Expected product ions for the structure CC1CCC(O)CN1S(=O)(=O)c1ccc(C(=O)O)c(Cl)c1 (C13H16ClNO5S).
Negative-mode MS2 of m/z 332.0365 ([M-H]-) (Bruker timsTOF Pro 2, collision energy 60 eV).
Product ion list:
m/z=80.9795, I=0.03; m/z=111.0008, I=0.46; m/z=126.9942, I=1.00; m/z=174.9643, I=0.10
